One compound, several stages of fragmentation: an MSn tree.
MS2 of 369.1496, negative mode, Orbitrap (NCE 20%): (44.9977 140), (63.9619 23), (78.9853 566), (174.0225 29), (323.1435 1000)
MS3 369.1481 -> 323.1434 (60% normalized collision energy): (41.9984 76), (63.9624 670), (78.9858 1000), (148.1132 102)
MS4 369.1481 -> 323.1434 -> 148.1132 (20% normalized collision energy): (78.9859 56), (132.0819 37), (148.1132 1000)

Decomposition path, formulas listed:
C17H25N2O5S- -(CH2O2)-> C16H23N2O3S- -(C6H9NO3S)-> C10H14N-
1. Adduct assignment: [M+HCOO]-
2. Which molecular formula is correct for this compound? C16H24N2O3S
3. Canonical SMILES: CC(C)(C)c1ccc(NC(=O)N2CCC(S(C)(=O)=O)C2)cc1
